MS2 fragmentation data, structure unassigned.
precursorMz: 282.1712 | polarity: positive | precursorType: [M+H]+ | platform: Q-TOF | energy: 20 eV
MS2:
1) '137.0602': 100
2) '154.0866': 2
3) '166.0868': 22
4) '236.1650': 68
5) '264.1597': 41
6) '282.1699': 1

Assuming [M+H]+, what neutral mass results? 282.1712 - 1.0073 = 281.1639 Da.
10 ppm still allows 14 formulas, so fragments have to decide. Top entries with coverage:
C8H23N7O2S +1.9 ppm, 56%
C15H23NO4 +4.3 ppm, 100%
C10H24ClN5O2 +7.4 ppm, 47%
C9H24N5O3P +8.0 ppm, 47%
In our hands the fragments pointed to C15H23NO4: +4.3 ppm, RDBE 5.
Fragment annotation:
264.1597 C15H22NO3+, loss of water (H2O)
236.1650 C14H22NO2+, loss of formic acid (or H2O + CO) (CH2O2)
166.0868 C9H12NO2+, loss of C6H12O2
137.0602 C8H9O2+, loss of C7H15NO2
Fragment-to-structure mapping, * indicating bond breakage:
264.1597 *C(=O)C(CC)(CC)CNC(=O)c1oc(CC)cc1C
236.1650 *C(CC)(CC)CNC(=O)c1oc(CC)cc1C
166.0868 *CNC(=O)c1oc(CC)cc1C
137.0602 *C(=O)c1oc(CC)cc1C
What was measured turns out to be CCc1cc(C)c(C(=O)NCC(CC)(CC)C(=O)O)o1, i.e. C15H23NO4.
